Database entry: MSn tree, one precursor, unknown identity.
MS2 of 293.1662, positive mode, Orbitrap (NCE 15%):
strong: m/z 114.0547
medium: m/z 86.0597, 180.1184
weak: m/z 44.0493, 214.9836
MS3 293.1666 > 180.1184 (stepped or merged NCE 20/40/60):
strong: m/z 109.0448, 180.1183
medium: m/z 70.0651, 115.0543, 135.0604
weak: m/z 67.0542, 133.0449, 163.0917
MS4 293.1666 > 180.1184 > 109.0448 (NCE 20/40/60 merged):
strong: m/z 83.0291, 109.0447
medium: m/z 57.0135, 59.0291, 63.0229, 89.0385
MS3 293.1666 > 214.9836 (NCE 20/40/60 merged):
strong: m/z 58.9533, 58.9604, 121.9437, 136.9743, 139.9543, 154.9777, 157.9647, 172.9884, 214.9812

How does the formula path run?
C16H22FN2O2+ -(C5H7NO2)-> C11H15FN+ -(C4H9N)-> C7H6F+
- Ion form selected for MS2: [M+H]+
- Neutral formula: C16H21FN2O2
- Translate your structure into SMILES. CC(=O)N(C)CC(=O)N1CCCC1Cc1cccc(F)c1
